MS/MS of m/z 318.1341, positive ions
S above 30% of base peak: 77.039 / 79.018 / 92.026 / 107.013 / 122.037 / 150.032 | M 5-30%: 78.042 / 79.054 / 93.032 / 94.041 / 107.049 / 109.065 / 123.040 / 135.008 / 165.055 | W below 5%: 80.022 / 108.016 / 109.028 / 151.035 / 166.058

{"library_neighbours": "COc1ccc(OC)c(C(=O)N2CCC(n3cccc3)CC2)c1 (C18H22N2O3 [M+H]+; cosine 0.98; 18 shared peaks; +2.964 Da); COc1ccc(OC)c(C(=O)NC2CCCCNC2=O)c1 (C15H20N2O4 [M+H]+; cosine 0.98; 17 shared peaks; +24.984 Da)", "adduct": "[M+H]+", "neutral_mass": "317.1263", "candidate_formulas": "C17H19NO5 (+1.6 ppm), C10H17ClFN9 (-3.5 ppm), C15H24FNOS2 (-4.8 ppm), C11H24ClNO7 (+8.5 ppm); 45 CHNOPSFCl formulas within 10 ppm", "formula": "C17H19NO5", "fragments": "165.055 C9H9O3+, 122.037 C7H6O2+, 107.049 C7H7O+, 92.026 C6H4O+, 77.039 C6H5+", "diagnostic_ions": "77.039 = phenyl", "groups": "amide; methoxy; benzene ring", "smiles": "COc1cc(NC(=O)c2cc(OC)ccc2OC)cc(OC)c1", "name": "N-(3,5-dimethoxyphenyl)-2,5-dimethoxybenzamide", "instrument": "Bruker timsTOF Pro 2", "collision_energy": "60 eV", "ccs": "176.6"}
